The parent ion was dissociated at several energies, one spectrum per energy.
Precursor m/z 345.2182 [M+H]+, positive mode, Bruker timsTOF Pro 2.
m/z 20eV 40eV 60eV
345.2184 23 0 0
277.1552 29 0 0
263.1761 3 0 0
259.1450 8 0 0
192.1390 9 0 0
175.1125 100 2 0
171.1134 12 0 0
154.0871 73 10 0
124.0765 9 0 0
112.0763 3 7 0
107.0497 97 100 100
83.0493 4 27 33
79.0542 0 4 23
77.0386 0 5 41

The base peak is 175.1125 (C12H15O+) when the collision energy is low and 107.0497 (C7H7O+) when it is high.
Dominant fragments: 277.1552 C15H21N2O3+, 175.1125 C12H15O+, 171.1134 C8H15N2O2+, 154.0871 C8H12NO2+, 107.0497 C7H7O+, 83.0493 C5H7O+, 79.0542 C6H7+, 77.0386 C6H5+. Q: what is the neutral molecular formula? C20H28N2O3. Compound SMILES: CC1CC1C(=O)NCCC(=O)NCc1ccccc1OC1CCCC1.
